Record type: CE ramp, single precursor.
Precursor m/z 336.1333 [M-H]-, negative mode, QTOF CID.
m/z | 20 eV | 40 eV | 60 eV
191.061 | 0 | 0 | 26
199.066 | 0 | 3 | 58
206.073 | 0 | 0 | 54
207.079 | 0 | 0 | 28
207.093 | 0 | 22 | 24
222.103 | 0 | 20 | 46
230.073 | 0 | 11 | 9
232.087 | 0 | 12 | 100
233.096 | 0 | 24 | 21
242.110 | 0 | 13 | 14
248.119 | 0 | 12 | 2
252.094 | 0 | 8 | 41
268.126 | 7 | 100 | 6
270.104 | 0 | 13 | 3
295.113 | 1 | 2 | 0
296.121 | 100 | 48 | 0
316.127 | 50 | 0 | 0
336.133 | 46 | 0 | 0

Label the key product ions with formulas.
316.127 C17H16F2N3O-, 296.121 C17H15FN3O-, 270.104 C15H13FN3O-, 268.126 C16H15FN3-, 252.094 C15H11FN3-, 248.119 C16H14N3-, 242.110 C14H13FN3-, 230.073 C12H9FN3O-
Write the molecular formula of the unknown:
C17H18F3N3O
Please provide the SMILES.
n1(-c2ccc(NC(=O)C3(C)CC(F)(F)C3)cc2F)nc(C)cc1C
What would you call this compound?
N-[4-(3,5-dimethyl-1H-pyrazol-1-yl)-3-fluorophenyl]-3,3-difluoro-1-methylcyclobutane-1-carboxamide
